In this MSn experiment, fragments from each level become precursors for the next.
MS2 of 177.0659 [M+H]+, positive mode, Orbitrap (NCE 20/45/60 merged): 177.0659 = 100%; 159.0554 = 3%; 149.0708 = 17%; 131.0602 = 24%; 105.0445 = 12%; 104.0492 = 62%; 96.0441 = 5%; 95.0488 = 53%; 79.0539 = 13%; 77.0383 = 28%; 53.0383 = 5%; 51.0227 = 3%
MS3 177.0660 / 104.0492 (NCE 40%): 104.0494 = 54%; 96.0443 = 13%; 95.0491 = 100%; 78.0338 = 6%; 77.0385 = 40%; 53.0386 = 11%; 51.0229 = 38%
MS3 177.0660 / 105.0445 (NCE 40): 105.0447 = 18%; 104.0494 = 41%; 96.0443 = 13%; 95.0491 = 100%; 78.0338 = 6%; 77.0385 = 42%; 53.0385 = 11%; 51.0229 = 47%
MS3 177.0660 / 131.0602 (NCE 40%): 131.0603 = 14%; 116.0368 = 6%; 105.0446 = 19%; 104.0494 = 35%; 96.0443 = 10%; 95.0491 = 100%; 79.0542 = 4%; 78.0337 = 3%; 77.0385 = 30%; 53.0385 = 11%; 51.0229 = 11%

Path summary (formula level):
C9H9N2O2+, minus CH2O2 gives C8H7N2+
1. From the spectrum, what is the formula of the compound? C9H8N2O2
2. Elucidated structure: Cc1ccn2cc(C(=O)O)nc2c1
